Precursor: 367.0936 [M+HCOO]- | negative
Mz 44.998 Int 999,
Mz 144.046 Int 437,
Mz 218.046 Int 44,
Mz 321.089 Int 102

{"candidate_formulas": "C8H18ClF3N6S (-0.1 ppm), C18H14N2O4 (+0.1 ppm), C9H16FN6O4P (-0.2 ppm), C12H19ClF4O3 (-1.5 ppm), C13H14F4N2O3 (+4.2 ppm); 35 CHNOPSFCl formulas within 5 ppm", "formula": "C18H14N2O4", "precursor_ion": "C19H15N2O6-", "fragments": "321.089 C18H13N2O4-; 144.046 C9H6NO-; 44.998 CHO2-", "neutral_losses": "CH2O2 (formic acid from the adduct) to 321.089", "rdbe": "13", "groups": "amide; benzene ring", "smiles": "O=C(NCc1cc(-c2ccccc2)on1)c1ccc2c(c1)OCO2", "instrument": "Orbitrap ID-X", "collision_energy": "NCE 20"}
